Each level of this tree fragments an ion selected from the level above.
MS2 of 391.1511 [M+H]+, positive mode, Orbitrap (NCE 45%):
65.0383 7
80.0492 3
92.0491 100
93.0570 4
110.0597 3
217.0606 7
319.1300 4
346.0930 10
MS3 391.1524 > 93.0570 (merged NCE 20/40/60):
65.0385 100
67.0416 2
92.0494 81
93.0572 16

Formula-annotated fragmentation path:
C20H19N6O3+ -(C14H12N5O3)-> C6H7N+
Assigned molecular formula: C20H18N6O3. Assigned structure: CCn1c(=O)[nH]c2cc(C(=O)Nc3cnn(Cc4cccnc4)c3)ccc2c1=O.
